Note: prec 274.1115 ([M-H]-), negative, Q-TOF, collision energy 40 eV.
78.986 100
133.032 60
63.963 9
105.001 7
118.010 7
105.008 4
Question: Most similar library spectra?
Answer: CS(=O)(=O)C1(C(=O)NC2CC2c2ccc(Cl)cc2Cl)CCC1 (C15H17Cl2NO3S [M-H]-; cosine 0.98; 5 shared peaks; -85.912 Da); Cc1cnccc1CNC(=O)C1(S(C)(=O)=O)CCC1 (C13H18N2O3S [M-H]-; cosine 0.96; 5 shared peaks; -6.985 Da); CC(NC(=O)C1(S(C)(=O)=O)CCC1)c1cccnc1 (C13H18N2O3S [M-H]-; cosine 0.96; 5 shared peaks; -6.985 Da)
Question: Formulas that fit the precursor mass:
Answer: C12H21NO4S (-1.3 ppm), C13H14FN5O (+2.0 ppm), C16H13N5 (+6.1 ppm), C13H17N5S (-6.1 ppm), C12H18FNO5 (+6.8 ppm); 19 CHNOPSFCl formulas within 10 ppm
Question: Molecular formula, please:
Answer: C12H21NO4S
Question: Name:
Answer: 1-methanesulfonyl-N-(2-methoxycyclopentyl)cyclobutane-1-carboxamide
Question: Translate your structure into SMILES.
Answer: C1(NC(=O)C2(S(C)(=O)=O)CCC2)CCCC1OC
